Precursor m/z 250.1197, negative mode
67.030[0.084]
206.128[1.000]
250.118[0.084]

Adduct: [M-H]-
Candidate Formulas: C12H17N3O3 (-0.1 ppm), C10H19F2N3S (+0.8 ppm), C7H18ClN7O (+3.3 ppm), C9H18FN3O4 (-4.6 ppm)
Formula: C12H17N3O3
Fragments: 67.030 C3H3N2-
Smiles: CC(C(=O)N1CCCC1CC(=O)O)n1cccn1
Instrument: Orbitrap ID-X
Collision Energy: 20% (normalized)
